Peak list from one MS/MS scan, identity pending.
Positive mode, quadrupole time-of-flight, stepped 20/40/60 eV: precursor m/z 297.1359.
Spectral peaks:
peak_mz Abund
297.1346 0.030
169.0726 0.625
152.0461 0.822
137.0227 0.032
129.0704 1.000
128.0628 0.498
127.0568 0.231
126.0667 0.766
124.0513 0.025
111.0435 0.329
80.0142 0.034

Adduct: [M+H]+
Neutral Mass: 296.1273
Precursor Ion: C16H17N4O2+
Fragments: 169.0726 C6H9N4O2+, 152.0461 C6H6N3O2+, 137.0227 C5H3N3O2+, 129.0704 C10H9+, 128.0628 C10H8+, 126.0667 C5H8N3O+, 80.0142 C4H2NO+
Formula: C16H16N4O2
Rdbe: 11
Groups: methoxy, urea, benzene ring, pyrrolidine
Smiles: COc1ccc(NC(=O)N2C3CCC2c2ccccc23)nn1
